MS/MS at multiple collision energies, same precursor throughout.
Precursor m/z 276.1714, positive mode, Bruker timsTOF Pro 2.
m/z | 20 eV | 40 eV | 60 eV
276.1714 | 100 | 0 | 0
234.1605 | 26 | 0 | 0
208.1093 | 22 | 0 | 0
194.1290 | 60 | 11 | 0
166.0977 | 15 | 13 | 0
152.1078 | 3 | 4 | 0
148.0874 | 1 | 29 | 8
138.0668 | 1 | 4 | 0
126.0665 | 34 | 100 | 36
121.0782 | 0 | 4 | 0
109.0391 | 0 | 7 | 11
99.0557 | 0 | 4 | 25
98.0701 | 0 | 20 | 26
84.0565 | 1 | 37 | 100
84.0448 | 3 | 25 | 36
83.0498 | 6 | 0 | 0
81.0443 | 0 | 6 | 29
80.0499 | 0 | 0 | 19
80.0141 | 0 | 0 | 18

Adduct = [M+H]+
Formula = C15H21N3O2
Smiles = O=C1CC(c2noc(C3CCC3)n2)CN1CC1CCC1
Name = 4-(5-cyclobutyl-1,2,4-oxadiazol-3-yl)-1-(cyclobutylmethyl)pyrrolidin-2-one
